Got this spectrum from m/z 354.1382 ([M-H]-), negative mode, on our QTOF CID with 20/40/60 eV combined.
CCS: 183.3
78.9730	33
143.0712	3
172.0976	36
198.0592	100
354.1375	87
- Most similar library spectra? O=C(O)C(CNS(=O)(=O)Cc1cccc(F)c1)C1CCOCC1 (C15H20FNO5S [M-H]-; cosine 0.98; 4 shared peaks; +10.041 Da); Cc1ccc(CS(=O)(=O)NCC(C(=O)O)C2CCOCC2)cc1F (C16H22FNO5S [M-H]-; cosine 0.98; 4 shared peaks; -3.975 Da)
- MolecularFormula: C17H25NO5S
- MS2 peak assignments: 198.0592 C9H12NO2S-, 172.0976 C8H14NO3-, 143.0712 C7H11O3-, 78.9730 HNO2S-
- Putative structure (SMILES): Cc1ccc(CS(=O)(=O)NCC(C(=O)O)C2CCOCC2)cc1C
